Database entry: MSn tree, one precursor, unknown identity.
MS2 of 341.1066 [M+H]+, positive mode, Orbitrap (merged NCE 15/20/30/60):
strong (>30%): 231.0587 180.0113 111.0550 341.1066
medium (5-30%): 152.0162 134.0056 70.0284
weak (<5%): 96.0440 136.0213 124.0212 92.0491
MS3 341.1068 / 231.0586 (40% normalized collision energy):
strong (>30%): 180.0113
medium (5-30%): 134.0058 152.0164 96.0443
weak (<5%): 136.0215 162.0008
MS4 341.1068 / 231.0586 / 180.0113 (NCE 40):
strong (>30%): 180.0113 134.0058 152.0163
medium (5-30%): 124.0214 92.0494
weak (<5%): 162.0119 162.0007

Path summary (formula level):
C17H17N4O2S+, minus C5H6N2O gives C12H11N2OS+
Q: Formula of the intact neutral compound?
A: C17H16N4O2S
Q: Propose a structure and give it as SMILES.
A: Cc1nccc(OC2CCN(C(=O)c3nc4ccccc4s3)C2)n1
